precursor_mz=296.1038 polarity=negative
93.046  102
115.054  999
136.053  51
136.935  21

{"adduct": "[M-H]-", "formula": "C16H15N3O3", "precursor_ion": "C16H14N3O3-", "smiles": "Cc1cnc(C(=O)NC2CC(C(=O)O)c3ccccc32)cn1", "instrument": "Bruker timsTOF Pro 2", "collision_energy": "60 eV", "ccs": "187.0"}
